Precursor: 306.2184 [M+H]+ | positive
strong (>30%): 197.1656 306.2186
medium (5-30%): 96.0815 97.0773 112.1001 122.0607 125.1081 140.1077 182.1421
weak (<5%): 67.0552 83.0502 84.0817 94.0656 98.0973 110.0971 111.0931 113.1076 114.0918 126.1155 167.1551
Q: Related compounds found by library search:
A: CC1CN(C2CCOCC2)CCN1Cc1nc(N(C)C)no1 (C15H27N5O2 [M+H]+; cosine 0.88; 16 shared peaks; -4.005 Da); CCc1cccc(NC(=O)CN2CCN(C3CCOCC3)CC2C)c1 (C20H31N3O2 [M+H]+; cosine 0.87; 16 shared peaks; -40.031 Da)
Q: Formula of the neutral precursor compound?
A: C17H27N3O2
Q: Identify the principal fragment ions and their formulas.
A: 197.1656 C11H21N2O+; 182.1421 C10H18N2O+; 122.0607 C7H8NO+; 112.1001 C6H12N2+; 96.0815 C6H10N+
Q: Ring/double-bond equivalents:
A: 6
Q: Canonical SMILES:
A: C1COCCC1N1CCN(Cc2ncc(C3CC3)o2)C(C)C1
Q: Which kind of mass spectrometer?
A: Bruker timsTOF Pro 2
Q: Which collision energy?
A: 20/40/60 eV combined
Q: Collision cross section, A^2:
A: 175.4
